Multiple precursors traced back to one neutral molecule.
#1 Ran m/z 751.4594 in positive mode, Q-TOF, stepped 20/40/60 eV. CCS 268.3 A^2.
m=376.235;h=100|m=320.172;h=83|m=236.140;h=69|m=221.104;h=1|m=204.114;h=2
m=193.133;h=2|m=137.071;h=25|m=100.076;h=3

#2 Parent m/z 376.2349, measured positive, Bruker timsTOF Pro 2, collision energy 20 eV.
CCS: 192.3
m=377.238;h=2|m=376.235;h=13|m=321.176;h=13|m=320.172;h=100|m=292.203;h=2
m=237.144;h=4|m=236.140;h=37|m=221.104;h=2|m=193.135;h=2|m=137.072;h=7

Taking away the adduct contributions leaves 375.2261 from 751.4594 as [2M+H]+, 375.2276 from 376.2349 as [M+H]+.
Q: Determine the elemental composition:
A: C19H29N5O3
Q: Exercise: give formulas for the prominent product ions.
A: from the [2M+H]+ precursor, 376.235 C19H30N5O3+; 320.172 C15H22N5O3+; 236.140 C12H18N3O2+; 137.071 C7H9N2O+
Q: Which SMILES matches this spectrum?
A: N1(C(=O)c2cc(C(C)C)n(C(C)(C)C)n2)CC(OC)CC1c1nnc(C)o1
